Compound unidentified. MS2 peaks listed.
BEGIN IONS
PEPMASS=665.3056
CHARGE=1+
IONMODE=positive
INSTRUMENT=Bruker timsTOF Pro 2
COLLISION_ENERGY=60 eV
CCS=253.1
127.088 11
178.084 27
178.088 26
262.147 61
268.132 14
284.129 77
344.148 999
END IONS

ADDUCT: [2M+Na]+
FORMULA: C17H23NO5
RDBE: 7
SMILES: COCC1(C(=O)O)CCN(C(=O)C(OC)c2ccccc2)CC1
NAME: 1-(2-methoxy-2-phenylacetyl)-4-(methoxymethyl)piperidine-4-carboxylic acid
